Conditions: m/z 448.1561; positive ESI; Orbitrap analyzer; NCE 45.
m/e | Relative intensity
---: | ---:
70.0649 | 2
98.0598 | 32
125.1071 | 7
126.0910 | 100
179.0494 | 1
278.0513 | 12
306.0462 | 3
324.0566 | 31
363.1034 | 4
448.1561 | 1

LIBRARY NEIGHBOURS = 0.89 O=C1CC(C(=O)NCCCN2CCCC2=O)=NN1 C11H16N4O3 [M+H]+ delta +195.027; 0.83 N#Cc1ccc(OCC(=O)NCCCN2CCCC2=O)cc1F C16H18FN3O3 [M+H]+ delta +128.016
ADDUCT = [M+H]+
CANDIDATE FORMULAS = C21H26ClN5O2S (-1.7 ppm), C19H20ClF2N9 (-2.2 ppm), C17H29Cl2F2N3O4 (-3.3 ppm), C16H29ClF3N5S2 (-3.7 ppm), C17H24F6N3O2P (-4.9 ppm); 104 CHNOPSFCl formulas within 5 ppm
FORMULA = C21H26ClN5O2S
FRAGMENTS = 363.1034 C17H20ClN4OS+, 278.0513 C13H13ClN3S+, 126.0910 C7H12NO+, 125.1071 C7H13N2+, 98.0598 C5H8NO+
GROUPS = amide; lactam; aniline nitrogen; benzene ring; piperazine; thiazole; aryl chloride
SMILES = C1CN(c2nc(C(=O)NCCCN3CCCC3=O)cs2)CCN1c1ccc(Cl)cc1
